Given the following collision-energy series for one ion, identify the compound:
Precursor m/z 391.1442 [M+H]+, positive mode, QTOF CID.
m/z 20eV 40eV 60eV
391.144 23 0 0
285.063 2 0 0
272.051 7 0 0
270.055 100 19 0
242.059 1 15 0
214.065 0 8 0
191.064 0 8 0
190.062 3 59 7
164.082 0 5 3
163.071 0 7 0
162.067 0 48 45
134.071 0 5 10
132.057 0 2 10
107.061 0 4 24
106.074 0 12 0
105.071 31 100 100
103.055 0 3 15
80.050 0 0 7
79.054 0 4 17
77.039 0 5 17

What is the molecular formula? C18H22N4O4S
Identify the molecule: 2-{7-methanesulfonyl-4-oxo-3H,4H,5H,6H,7H,8H-pyrido[3,4-d]pyrimidin-3-yl}-N-[(2-methylphenyl)methyl]acetamide
Molecular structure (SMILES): Cc1ccccc1CNC(=O)Cn1cnc2c(c1=O)CCN(S(C)(=O)=O)C2
